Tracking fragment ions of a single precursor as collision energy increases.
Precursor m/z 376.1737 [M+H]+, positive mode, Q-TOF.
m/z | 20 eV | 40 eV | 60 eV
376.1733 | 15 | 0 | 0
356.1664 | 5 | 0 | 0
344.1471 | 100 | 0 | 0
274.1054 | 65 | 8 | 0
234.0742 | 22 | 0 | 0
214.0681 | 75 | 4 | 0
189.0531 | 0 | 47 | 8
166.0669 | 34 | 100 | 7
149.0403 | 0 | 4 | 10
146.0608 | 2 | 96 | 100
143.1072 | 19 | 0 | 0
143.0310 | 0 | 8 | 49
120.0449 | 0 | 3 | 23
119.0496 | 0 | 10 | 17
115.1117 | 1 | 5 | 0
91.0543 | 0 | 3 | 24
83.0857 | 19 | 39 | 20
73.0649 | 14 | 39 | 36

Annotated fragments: 344.1471 C17H21F3NO3+; 274.1054 C13H15F3NO2+; 234.0742 C10H11F3NO2+; 189.0531 C9H8F3O+; 143.1072 C8H15O2+; 119.0496 C8H7O+; 91.0543 C7H7+; 83.0857 C6H11+
Which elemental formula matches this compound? C18H24F3NO4
Any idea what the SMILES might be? COC(=O)C(C)(C)C(C)(C)NC(=O)C(C)Oc1ccccc1C(F)(F)F
